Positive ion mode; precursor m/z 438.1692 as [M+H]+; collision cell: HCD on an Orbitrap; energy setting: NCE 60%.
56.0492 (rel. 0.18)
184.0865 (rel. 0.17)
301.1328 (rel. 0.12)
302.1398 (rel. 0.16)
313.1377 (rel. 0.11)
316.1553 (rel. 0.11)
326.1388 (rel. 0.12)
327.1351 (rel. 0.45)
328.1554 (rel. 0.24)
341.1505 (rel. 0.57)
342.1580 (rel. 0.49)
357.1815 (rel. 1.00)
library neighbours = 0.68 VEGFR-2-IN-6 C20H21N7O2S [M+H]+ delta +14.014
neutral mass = 437.1634
formula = C21H23N7O2S
precursor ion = C21H24N7O2S+
class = Amines
smiles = Cc1ccc(Nc2nccc(N(C)c3ccc4c(C)n(C)nc4c3)n2)cc1S(N)(=O)=O
name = Pazopanib
